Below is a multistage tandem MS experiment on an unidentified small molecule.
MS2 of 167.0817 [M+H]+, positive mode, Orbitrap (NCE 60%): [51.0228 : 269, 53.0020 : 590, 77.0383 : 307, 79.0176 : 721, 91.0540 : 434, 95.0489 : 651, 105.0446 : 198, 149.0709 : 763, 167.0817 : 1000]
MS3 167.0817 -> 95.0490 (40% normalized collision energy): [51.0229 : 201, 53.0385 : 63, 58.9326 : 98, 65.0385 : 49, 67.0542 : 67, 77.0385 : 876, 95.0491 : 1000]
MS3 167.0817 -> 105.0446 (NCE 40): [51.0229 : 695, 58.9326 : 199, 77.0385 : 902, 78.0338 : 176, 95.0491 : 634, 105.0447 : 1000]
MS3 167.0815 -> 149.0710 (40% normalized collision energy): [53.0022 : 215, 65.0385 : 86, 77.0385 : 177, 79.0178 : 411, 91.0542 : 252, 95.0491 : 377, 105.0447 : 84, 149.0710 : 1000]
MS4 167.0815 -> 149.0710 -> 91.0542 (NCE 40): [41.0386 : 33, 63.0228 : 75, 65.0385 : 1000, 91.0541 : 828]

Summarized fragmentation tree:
C8H11N2O2+ -(C2H6O2)-> C6H5N2+
C8H11N2O2+ -(H2O)-> C8H9N2O+ -(CH2N2O)-> C7H7+
{"formula": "C8H10N2O2", "smiles": "n12nc(C(=O)O)cc1CCCC2"}
